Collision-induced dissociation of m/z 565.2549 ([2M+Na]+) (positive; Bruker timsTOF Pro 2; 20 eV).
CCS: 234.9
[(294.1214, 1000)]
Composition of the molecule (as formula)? C15H17N3O2.
